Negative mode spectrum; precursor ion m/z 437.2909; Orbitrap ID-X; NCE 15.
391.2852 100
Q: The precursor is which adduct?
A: [M+HCOO]-
Q: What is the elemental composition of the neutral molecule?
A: C24H40O4
Q: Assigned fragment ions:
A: 391.2852 C24H39O4-
Q: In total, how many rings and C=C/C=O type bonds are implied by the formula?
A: 5
Q: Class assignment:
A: Steroids and steroid derivatives
Q: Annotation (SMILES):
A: CC(CCC(=O)O)C1CCC2C3C(O)CC4CCCCC4(C)C3CC(O)C12C
Q: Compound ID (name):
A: Isodeoxycholic acid
